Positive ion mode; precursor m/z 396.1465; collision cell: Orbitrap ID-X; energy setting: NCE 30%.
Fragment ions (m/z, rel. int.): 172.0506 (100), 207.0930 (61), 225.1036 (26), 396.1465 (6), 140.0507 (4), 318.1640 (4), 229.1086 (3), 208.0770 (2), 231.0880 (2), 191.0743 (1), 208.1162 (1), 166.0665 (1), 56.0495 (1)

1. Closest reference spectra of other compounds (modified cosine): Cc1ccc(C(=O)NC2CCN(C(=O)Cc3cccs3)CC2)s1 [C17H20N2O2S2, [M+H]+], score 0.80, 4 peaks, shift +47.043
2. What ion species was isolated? [M+H]+
3. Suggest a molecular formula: C20H18FN5O3
4. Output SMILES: c1n[nH]c(-c2ccncc2)c1C(=O)NCC1CC(c2ccc(OC)c(F)c2)=NO1
